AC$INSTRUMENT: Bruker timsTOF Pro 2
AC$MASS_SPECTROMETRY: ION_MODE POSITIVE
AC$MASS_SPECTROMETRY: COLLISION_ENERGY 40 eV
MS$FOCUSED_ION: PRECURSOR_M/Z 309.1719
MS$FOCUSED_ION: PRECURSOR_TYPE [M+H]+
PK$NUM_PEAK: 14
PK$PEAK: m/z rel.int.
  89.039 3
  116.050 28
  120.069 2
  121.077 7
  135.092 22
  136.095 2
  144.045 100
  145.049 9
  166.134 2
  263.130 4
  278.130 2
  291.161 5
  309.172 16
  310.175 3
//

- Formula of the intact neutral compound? C18H20N4O
- What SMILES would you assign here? Cc1cc(C#N)ccc1C(=O)N(C)CC1CCn2ccnc2C1
